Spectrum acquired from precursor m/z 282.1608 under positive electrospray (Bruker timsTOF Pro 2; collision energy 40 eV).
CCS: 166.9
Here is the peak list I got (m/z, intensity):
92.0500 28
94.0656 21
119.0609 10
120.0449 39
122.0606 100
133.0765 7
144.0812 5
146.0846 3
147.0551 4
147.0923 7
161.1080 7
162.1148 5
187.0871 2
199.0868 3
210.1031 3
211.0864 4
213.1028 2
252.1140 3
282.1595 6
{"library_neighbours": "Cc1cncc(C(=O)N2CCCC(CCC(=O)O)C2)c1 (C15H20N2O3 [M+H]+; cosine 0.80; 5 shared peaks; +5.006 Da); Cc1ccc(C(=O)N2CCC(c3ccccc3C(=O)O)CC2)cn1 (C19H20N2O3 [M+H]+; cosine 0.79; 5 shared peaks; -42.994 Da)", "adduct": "[M+H]+", "neutral_mass": "281.1528", "candidate_formulas": "C14H20FN3O2 (-1.5 ppm), C17H19N3O (+2.5 ppm), C7H20FN9S (-4.0 ppm), C12H25FNO3P (-7.4 ppm), C13H25ClFNO2 (-8.0 ppm); 14 CHNOPSFCl formulas within 10 ppm", "formula": "C17H19N3O", "fragments": "122.0606 C7H8NO+, 120.0449 C7H6NO+, 92.0500 C6H6N+", "smiles": "Cc1ccc(C(=O)N2CCC(C)Nc3ccccc32)cn1"}
